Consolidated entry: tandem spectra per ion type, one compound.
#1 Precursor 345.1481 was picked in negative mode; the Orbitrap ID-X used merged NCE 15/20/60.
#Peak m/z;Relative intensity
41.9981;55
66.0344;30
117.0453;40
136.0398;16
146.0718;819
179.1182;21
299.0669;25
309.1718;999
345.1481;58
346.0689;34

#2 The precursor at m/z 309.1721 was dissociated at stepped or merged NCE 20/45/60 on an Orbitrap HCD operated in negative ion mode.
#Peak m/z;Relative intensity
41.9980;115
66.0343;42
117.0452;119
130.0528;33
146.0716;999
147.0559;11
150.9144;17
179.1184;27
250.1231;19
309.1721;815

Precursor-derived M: 310.1787 from 345.1481 as [M+Cl]-, 310.1794 from 309.1721 as [M-H]-.
Question: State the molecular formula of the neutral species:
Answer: C18H22N4O
Question: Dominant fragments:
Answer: from the [M+Cl]- precursor, 309.1718 C18H21N4O-; 146.0718 C8H8N3-; 117.0453 C7H5N2-; 66.0344 C4H4N-; 41.9981 CNO-
Question: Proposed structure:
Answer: CC(C)CC(C(=O)NCc1nc2ccccc2[nH]1)n1cccc1
Question: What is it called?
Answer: N-(1H-benzimidazol-2-ylmethyl)-4-methyl-2-(1H-pyrrol-1-yl)pentanamide
